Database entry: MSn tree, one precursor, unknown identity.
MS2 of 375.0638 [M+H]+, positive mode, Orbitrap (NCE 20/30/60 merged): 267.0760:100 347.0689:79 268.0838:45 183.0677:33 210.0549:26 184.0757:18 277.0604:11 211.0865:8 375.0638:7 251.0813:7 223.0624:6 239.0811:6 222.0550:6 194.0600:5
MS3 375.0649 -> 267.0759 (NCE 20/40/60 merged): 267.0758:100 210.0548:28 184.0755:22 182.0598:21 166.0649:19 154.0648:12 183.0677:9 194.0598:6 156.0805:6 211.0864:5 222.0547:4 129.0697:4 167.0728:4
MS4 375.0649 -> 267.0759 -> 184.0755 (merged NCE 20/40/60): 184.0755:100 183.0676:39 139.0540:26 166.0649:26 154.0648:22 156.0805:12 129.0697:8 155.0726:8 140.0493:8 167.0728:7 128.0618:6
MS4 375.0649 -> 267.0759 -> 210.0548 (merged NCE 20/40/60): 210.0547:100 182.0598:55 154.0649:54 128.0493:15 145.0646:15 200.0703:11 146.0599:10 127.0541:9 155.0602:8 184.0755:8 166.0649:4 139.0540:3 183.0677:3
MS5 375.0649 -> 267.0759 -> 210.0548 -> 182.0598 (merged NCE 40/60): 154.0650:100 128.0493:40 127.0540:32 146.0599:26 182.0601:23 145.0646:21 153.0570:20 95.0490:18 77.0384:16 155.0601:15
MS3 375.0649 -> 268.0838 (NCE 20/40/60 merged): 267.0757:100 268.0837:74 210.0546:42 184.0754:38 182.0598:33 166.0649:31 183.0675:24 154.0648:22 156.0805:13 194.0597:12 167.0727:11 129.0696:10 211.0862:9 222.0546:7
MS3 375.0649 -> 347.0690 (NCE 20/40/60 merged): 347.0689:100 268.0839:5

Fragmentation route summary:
C17H15N2O6S+ -(C2H4O3S)-> C15H11N2O3+ -(C2H3NO)-> C13H8NO2+ -(CO)-> C12H8NO+
C17H15N2O6S+ -(C2H3O3S)-> C15H12N2O3+
C17H15N2O6S+ -(CO)-> C16H15N2O5S+
formula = C17H14N2O6S
class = 1-benzopyrans
name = Iguratimod
smiles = CS(=O)(=O)Nc1cc2occ(NC=O)c(=O)c2cc1Oc1ccccc1
